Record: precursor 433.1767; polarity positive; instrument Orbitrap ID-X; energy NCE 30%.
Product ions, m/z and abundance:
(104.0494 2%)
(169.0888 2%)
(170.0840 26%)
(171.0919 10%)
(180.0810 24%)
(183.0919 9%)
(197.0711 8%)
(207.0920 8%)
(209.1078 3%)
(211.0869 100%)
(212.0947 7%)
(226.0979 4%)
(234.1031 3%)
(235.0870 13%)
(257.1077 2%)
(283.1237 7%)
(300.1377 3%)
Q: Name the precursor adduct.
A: [M+H]+
Q: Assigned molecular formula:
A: C26H20N6O
Q: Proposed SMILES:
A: c1cc(NC(=O)Cn2nnc(-c3ccncc3)c2-c2ccccc2)ncc1-c1ccccc1
Q: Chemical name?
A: IWP-O1
